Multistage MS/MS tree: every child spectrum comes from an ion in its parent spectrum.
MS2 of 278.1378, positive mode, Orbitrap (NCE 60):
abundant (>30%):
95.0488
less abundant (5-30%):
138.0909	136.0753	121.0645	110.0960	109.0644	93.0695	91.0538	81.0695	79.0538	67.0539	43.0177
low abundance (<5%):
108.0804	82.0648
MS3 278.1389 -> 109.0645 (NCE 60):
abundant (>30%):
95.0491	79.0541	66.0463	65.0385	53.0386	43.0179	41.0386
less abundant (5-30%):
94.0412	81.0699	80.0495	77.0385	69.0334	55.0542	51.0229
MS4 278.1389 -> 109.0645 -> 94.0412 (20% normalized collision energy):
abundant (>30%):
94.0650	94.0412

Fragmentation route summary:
C15H20NO4+ -(C8H11NO3)-> C7H9O+ -(CH3)-> C6H6O+
What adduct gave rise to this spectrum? [M+H]+. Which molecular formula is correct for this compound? C15H19NO4. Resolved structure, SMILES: Cc1ccc(CC(=O)N2CCC3(CC2)CC3C(=O)O)o1.
